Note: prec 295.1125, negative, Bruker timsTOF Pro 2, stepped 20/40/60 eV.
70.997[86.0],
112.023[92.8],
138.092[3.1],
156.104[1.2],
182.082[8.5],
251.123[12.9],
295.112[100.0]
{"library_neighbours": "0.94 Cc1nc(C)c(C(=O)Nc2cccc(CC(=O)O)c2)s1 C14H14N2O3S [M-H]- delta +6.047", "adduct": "[M-H]-", "neutral_mass": "296.1195", "formula": "C14H20N2O3S", "fragments": "251.123 C13H19N2OS-; 182.082 C9H12NO3-; 138.092 C8H12NO-; 112.023 C5H6NS-", "smiles": "Cc1nc(C)c(C(=O)N2CCCCC2CCC(=O)O)s1"}
